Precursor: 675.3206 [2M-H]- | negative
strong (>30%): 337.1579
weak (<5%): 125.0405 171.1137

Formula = C17H23FN2O4
Name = 2-({1-[2-(2-fluoro-5-methylphenoxy)acetyl]piperidin-4-yl}(methyl)amino)acetic acid
Smiles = C1CN(C(=O)COc2cc(C)ccc2F)CCC1N(C)CC(=O)O
Instrument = Bruker timsTOF Pro 2
Collision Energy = 40 eV
Ccs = 253.1
